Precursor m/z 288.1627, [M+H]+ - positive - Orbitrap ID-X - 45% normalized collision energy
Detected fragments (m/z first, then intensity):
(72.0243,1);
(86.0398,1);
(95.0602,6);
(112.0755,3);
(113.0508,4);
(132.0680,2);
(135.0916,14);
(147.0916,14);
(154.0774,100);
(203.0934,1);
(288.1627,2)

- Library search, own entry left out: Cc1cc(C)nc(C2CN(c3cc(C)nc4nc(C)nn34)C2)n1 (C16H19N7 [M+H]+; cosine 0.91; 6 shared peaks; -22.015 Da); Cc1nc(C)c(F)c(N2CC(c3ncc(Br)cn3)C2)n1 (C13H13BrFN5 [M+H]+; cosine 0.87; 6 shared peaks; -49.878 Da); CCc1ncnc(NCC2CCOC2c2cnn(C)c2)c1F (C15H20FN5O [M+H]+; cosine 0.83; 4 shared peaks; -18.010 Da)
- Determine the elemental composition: C15H18FN5
- Exercise: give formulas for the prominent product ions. 154.0774 C7H9FN3+; 147.0916 C9H11N2+; 135.0916 C8H11N2+
- What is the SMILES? c1(C)cc(C)nc(C2CN(c3nc(C)nc(C)c3F)C2)n1
